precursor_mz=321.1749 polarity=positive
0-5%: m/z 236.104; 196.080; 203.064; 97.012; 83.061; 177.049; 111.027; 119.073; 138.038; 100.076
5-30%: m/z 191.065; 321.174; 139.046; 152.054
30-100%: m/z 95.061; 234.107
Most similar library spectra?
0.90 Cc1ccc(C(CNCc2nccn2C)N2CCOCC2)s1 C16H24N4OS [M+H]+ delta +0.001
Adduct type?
[M+H]+
Formula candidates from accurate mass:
C16H24N4OS (+1.7 ppm), C14H29N2O2PS (-3.5 ppm), C14H26FN2O3P (+3.5 ppm); 26 CHNOPSFCl formulas within 10 ppm
Based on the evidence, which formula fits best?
C16H24N4OS
NEUTRAL_LOSSES:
C4H9NO (morpholine) to 234.107
Predicted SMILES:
CN(Cc1nccn1C)CC(c1cccs1)N1CCOCC1
Which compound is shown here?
methyl[(1-methyl-1H-imidazol-2-yl)methyl][2-(morpholin-4-yl)-2-(thiophen-2-yl)ethyl]amine
Instrument:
Bruker timsTOF Pro 2
Collision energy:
stepped 20/40/60 eV
Collision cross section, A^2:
170.8
